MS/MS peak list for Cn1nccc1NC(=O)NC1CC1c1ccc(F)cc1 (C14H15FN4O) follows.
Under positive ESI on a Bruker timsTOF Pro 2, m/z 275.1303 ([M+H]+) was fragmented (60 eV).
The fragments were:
30-100%: [81.045 [C4H5N2+] 83.048 96.056 [C4H6N3+] 98.072 [C4H8N3+] 124.051 [C5H6N3O+]]
5-30%: [83.025 [C3H3N2O+] 109.045 [C7H6F+] 115.055 [C9H7+]]
